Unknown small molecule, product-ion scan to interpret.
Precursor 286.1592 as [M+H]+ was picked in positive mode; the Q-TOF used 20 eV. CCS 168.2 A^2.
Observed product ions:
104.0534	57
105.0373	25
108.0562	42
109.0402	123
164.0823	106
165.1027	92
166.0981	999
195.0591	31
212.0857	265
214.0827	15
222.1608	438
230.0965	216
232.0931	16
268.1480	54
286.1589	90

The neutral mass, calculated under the [M+H]+ assumption, is 286.1592 - 1.0073 = 285.1519 Da.
There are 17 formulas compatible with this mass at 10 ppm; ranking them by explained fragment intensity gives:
C13H23N3O2S +2.9 ppm, 99%
C11H25FNO4P +4.9 ppm, 95%
C8H24ClN7S +5.9 ppm, 95%
C14H24NO3P +8.9 ppm, 95%
Note: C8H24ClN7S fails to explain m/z 268.1480, but C13H23N3O2S accounts for it as C13H22N3OS+.
C13H23N3O2S was retained as the molecular formula: +2.9 ppm, RDBE 4, best fragment agreement.
Interpreting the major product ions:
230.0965 C9H16N3O2S+, loss of butene (C4H8)
222.1608 C12H20N3O+, loss of CH4OS
212.0857 C9H14N3OS+, loss of C4H10O
166.0981 C8H12N3O+, loss of C5H12OS
165.1027 C9H13N2O+, loss of C4H11NOS
164.0823 C8H10N3O+, loss of C5H14OS
109.0402 C5H5N2O+, loss of C8H19NOS
Compound: CC(C)(C)n1nc(C(=O)NC(C)CS(C)=O)cc1C; Formula: C13H23N3O2S
